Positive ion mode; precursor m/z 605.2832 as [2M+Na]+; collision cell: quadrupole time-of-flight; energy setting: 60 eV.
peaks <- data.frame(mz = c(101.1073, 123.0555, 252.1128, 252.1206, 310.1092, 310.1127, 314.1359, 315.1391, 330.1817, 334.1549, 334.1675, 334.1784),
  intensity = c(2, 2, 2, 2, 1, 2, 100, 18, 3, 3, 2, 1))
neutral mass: 291.1471
formula: C16H21NO4
groups: ester, amide, phenol, benzene ring
smiles: O(CC(=O)NC1CCCCC1C)C(=O)c1ccc(O)cc1
name: [(2-methylcyclohexyl)carbamoyl]methyl 4-hydroxybenzoate
